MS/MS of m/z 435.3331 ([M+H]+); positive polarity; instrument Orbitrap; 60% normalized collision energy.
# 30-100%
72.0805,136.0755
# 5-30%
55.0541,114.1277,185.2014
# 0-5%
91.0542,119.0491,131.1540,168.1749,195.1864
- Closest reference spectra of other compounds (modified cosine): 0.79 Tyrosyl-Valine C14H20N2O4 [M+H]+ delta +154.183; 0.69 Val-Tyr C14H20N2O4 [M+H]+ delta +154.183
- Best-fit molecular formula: C24H42N4O3
- Compound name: Philanthotoxin-74
- Candidate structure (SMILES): CCCC(=O)NC(Cc1ccc(O)cc1)C(=O)NCCCCCCCNCCCCN
